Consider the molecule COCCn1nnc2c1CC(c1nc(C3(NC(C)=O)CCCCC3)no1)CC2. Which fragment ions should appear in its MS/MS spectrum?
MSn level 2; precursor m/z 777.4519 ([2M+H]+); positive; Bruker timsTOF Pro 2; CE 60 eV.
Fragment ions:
++ (5 to 30%)	120.0823, 140.1084, 222.1231
+++ (over 30%)	98.0957, 152.1079, 250.1313, 389.2288
